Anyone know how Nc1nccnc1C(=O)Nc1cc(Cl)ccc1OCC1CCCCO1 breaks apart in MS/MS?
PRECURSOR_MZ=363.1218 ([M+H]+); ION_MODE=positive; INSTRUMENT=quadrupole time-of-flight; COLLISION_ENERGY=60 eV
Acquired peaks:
mass_to_charge = [67.030,79.055,81.070,94.041,220.028];
RelativeIntensity = [4,9,10,100,2];
CCS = 192.2
